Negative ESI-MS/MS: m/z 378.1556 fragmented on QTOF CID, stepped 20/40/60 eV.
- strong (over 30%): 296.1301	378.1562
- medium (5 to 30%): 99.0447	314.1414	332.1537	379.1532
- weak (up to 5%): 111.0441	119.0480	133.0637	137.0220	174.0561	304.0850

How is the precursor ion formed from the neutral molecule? [M+HCOO]-. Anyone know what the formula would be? C18H23NO5. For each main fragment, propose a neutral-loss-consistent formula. 332.1537 C18H22NO5-; 314.1414 C18H20NO4-; 296.1301 C18H18NO3-; 99.0447 C5H7O2-. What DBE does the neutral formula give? 8. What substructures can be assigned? amide, alcohol, benzene ring, morpholine. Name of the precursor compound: (1R,2S,3R)-5-(2-methyl-2-phenylmorpholine-4-carbonyl)cyclohex-4-ene-1,2,3-triol. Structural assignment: C1(O)C(O)C=C(C(=O)N2CCOC(C)(c3ccccc3)C2)CC1O.
